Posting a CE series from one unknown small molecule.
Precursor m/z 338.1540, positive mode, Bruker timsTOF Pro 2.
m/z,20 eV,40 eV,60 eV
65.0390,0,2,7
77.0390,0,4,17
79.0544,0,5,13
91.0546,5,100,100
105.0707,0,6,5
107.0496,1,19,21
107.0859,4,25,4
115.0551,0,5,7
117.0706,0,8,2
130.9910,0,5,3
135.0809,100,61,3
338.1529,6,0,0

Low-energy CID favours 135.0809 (C9H11O+), whereas high-energy CID favours 91.0546 (C7H7+).
{"adduct": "[M+H]+", "fragments": "135.0809 C9H11O+, 107.0859 C8H11+, 107.0496 C7H7O+, 91.0546 C7H7+, 79.0544 C6H7+, 77.0390 C6H5+", "formula": "C16H23N3O3S", "smiles": "CCOc1ccccc1CN(C)S(=O)(=O)c1cnn(C(C)C)c1"}
